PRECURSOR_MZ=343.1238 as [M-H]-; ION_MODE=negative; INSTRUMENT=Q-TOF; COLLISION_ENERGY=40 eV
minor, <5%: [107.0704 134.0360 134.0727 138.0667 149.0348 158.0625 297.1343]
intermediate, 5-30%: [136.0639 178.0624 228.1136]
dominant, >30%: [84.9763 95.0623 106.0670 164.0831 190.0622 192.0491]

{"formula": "C17H20N4O2S", "fragments": "192.0491 C10H10NOS-; 190.0622 C9H8N3O2-; 178.0624 C8H8N3O2-; 164.0831 C8H10N3O-; 136.0639 C7H8N2O-; 106.0670 C7H8N-; 95.0623 C5H7N2-; 84.9763 C3HOS-", "smiles": "Cc1ccc(NC(=O)C2CSCN2C(=O)c2cnn(C)c2C)cc1"}
